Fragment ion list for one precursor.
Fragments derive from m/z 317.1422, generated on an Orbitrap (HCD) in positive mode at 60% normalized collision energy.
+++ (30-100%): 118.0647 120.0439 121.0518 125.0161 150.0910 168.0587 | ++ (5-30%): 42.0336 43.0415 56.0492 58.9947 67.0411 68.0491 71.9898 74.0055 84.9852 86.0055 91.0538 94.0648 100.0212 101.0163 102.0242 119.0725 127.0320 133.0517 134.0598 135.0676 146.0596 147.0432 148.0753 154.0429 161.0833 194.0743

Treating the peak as [M+H]+ leaves a neutral of 317.1422 - 1.0073 = 316.1349 Da.
With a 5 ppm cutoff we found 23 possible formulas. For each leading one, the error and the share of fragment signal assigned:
C13H18F2N4O3 +0.7 ppm, 78%
C14H22FN2O3P -0.9 ppm, 70%
C15H22ClFN2O2 -1.5 ppm, 65%
C16H20N4OS -2.7 ppm, 99%
C16H20N4OS accounts for m/z 84.9852 as C2HN2S+, something the runner-up C13H18F2N4O3 cannot do.
C16H20N4OS is favoured by the fragmentation data (-2.7 ppm; RDBE 9).
Product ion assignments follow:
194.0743 C9H12N3S+, loss of C7H9NO
168.0587 C7H10N3S+, loss of C9H11NO
150.0910 C9H12NO+, loss of C7H9N3S
148.0753 C9H10NO+, loss of C7H11N3S
146.0596 C9H8NO+, loss of C7H13N3S
125.0161 C5H5N2S+, loss of C11H16N2O
120.0439 C7H6NO+, loss of C9H15N3S
118.0647 C8H8N+, loss of C8H13N3OS
91.0538 C7H7+, loss of C9H14N4OS
What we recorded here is 1-(5-cyclopropyl-1,3,4-thiadiazol-2-yl)-4-(2-methoxyphenyl)piperazine, with formula C16H20N4OS and SMILES COc1ccccc1N1CCN(c2nnc(C3CC3)s2)CC1.
